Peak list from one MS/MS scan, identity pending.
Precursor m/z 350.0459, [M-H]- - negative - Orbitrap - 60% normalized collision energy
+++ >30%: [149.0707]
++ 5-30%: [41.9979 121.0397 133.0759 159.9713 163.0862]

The [M-H]- assignment implies a neutral mass of 350.0459 + 1.0073 = 351.0532 Da.
5 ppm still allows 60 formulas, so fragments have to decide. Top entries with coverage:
C13H11FN5O4P -0.3 ppm, 100%
C9H12Cl2FN9O +1.7 ppm, 100%
C16H15Cl2N3O2 -2.7 ppm, 100%
Fragment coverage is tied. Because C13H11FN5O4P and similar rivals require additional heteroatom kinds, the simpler C16H15Cl2N3O2 is chosen (-2.7 ppm; RDBE 10).
Product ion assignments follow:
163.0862 C9H11N2O-, loss of C7H3Cl2NO
159.9713 C6H4Cl2N-, loss of C10H10N2O2
149.0707 C8H9N2O-, loss of C8H5Cl2NO
133.0759 C8H9N2-, loss of C8H5Cl2NO2
121.0397 C6H5N2O-, loss of C10H9Cl2NO
41.9979 CNO-, loss of C15H14Cl2N2O; cyanate
Portions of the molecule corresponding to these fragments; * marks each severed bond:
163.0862 *Cn1cnc2c(c1=O)CCCC2
159.9713 *Nc1ccc(Cl)c(Cl)c1
149.0707 *n1cnc2c(c1=O)CCCC2
These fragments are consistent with N-(3,4-dichlorophenyl)-2-(4-oxo-3,4,5,6,7,8-hexahydroquinazolin-3-yl)acetamide, C16H15Cl2N3O2 (O=C(Cn1cnc2c(c1=O)CCCC2)Nc1ccc(Cl)c(Cl)c1).
